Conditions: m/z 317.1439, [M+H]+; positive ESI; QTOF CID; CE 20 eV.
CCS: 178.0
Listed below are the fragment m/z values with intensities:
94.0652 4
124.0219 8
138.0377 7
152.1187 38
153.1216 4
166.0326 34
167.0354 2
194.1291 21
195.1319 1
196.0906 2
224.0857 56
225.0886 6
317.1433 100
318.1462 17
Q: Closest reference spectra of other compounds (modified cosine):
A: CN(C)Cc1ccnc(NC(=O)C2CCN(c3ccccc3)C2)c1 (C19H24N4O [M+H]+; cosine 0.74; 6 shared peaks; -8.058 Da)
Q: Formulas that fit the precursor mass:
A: C13H18F6N2 (-2.5 ppm), C16H20N4OS (+2.7 ppm), C10H22F2N4O3S (-4.6 ppm); 42 CHNOPSFCl formulas within 10 ppm
Q: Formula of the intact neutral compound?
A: C16H20N4OS
Q: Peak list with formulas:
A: 224.0857 C10H14N3OS+; 166.0326 C8H8NOS+; 152.1187 C8H14N3+
Q: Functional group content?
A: amide; thioether; pyridine; pyrazole
Q: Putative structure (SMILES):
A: Cn1nc2c(c1NC(=O)CSCc1ccccn1)CCCC2
